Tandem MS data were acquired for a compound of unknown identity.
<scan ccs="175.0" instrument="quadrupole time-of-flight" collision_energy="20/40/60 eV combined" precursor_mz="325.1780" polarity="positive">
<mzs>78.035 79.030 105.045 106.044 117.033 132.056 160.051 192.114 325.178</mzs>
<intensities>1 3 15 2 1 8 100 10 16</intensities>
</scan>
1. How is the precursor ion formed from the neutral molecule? [M+H]+
2. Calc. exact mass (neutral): 324.1699
3. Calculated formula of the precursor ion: C17H21N6O+
4. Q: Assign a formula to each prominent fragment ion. 192.114 C10H14N3O+; 160.051 C8H6N3O+; 132.056 C7H6N3+; 105.045 C6H5N2+
5. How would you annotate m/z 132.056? C7H6N3+
6. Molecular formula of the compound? C17H20N6O
7. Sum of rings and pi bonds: 11
8. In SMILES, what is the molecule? Cc1cc(C2CCCN(C(=O)c3c(C)nn4cccnc34)C2)n[nH]1
9. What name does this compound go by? 3-(5-methyl-1H-pyrazol-3-yl)-1-{2-methylpyrazolo[1,5-a]pyrimidine-3-carbonyl}piperidine
